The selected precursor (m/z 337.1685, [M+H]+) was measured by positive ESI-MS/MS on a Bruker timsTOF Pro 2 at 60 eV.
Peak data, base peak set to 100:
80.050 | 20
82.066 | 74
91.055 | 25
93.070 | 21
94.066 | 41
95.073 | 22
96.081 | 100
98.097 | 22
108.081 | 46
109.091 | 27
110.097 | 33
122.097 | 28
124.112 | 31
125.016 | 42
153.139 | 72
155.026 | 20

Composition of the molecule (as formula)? C18H25ClN2O2. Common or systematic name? 2-(5-chloro-2-methylphenoxy)-1-{3-methyl-2,8-diazaspiro[4.5]decan-2-yl}ethan-1-one. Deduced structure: Cc1ccc(Cl)cc1OCC(=O)N1CC2(CCNCC2)CC1C.
